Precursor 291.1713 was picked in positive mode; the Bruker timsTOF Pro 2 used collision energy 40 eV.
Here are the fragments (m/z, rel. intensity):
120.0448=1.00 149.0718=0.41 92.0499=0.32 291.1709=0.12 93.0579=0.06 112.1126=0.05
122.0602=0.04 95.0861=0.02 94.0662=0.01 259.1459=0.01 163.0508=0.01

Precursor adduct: [M+H]+. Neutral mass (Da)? 290.1630. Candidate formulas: C16H22N2O3 (+3.4 ppm), C14H24F2N2S (+4.1 ppm), C11H22F4N2O2 (+7.9 ppm); 16 CHNOPSFCl formulas within 10 ppm. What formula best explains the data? C16H22N2O3. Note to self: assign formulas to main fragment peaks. 149.0718 C8H9N2O+; 120.0448 C7H6NO+; 92.0499 C6H6N+. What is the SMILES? COC(=O)C1(CNC(=O)c2cccnc2C)CCCCC1. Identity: methyl 1-{[(2-methylpyridin-3-yl)formamido]methyl}cyclohexane-1-carboxylate.
